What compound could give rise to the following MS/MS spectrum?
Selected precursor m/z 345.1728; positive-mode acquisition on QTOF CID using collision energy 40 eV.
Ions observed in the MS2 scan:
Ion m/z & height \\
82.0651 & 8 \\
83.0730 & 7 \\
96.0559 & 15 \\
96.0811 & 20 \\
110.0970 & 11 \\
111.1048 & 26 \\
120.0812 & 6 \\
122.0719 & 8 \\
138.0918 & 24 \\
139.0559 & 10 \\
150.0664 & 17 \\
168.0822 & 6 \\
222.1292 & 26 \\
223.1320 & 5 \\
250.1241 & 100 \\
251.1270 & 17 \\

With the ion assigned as [M+H]+, the free molecule has mass 345.1728 - 1.0073 = 344.1655.
Only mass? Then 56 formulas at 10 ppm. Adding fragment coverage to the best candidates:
C18H21FN4O2 +1.9 ppm, 100%
C10H20N10O4 -4.0 ppm, 100%
C13H22ClFN8 +4.4 ppm, 100%
C11H18F2N10O +6.4 ppm, 100%
Although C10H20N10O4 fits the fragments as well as C18H21FN4O2 does, the formula is C18H21FN4O2 (+1.9 ppm, RDBE 10).
Interpreting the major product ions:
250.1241 C14H17FNO2+, loss of C4H5N3
222.1292 C13H17FNO+, loss of C5H5N3O
138.0918 C8H12NO+, loss of C10H10FN3O
111.1048 C7H13N+, loss of C11H9FN3O2
96.0811 C6H10N+, loss of C12H12FN3O2
Candidate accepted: O=C(Nc1ncccn1)C1CCN(CCOc2ccccc2F)CC1, C18H21FN4O2.
